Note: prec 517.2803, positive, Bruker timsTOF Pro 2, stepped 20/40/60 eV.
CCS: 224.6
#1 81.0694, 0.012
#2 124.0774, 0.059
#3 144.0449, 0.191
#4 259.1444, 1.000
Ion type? [2M+H]+. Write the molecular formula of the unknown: C15H18N2O2. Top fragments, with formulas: 259.1444 C15H19N2O2+, 144.0449 C9H6NO+, 124.0774 C7H10NO+. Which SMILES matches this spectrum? c1cccc2cc(C(=O)N3CCC(O)C3(C)C)cn12.
